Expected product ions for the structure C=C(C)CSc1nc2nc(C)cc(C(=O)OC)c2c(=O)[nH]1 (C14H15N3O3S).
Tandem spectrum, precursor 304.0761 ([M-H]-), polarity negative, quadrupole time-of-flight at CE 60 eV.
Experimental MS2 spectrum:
# m/z	intensité	attribution
89.015	3
103.029	6
121.993	2
130.041	19	C7H4N3-
132.034	3
136.010	16
144.056	3	C8H6N3-
157.027	2
162.042	2
163.021	100
174.030	4	C8H4N3O2-
176.026	5
176.032	6
176.036	3
186.031	27	C9H4N3O2-
211.075	4
